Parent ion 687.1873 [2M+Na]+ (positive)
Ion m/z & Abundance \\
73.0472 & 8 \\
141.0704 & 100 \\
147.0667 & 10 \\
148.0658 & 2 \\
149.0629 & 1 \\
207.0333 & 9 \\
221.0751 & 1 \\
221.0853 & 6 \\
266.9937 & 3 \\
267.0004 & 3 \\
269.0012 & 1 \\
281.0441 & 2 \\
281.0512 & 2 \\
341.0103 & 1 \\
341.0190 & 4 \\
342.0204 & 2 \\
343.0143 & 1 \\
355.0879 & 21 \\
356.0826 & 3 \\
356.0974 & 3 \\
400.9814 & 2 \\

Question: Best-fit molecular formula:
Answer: C20H16N2OS
Question: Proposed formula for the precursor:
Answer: C40H32N4NaO2S2+
Question: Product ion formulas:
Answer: 355.0879 C20H16N2NaOS+
Question: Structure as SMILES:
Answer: c1ccc(Cc2nnc(SCc3cccc4ccccc34)o2)cc1
Question: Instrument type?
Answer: Bruker timsTOF Pro 2
Question: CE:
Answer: 60 eV
Question: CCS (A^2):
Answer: 242.2
